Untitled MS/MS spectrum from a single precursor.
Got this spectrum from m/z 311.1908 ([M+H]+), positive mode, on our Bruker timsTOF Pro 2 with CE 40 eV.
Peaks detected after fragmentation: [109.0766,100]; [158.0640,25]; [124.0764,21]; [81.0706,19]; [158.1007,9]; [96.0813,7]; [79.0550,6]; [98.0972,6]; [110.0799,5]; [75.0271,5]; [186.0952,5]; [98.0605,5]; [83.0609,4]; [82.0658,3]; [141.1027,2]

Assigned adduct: [M+H]+. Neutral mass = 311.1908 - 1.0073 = 310.1835 Da.
Formula: C15H26N4OS, +2.6 ppm, RDBE 5 (one of 21 candidates at 10 ppm).
Which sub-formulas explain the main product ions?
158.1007 C8H16NS+, loss of C7H11N3O
158.0640 C7H12NOS+, loss of C8H15N3
124.0764 C7H10NO+, loss of C8H17N3S
109.0766 C6H9N2+, loss of C9H18N2OS
96.0813 C6H10N+, loss of C9H17N3OS
81.0706 C6H9+, loss of C9H18N4OS
79.0550 C6H7+, loss of C9H20N4OS
Bond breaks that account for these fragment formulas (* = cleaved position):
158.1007 *N1CCCCC(SCC)C1
158.0640 *SC1CCCCN(C(*)=O)C1
124.0764 *C(=O)N1CCCCC(*)C1
109.0766 *C(C)c1cnn(C)c1
The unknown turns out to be 3-(ethylsulfanyl)-N-[1-(1-methyl-1H-pyrazol-4-yl)ethyl]azepane-1-carboxamide; its formula is C15H26N4OS and its SMILES is CCSC1CCCCN(C(=O)NC(C)c2cnn(C)c2)C1.
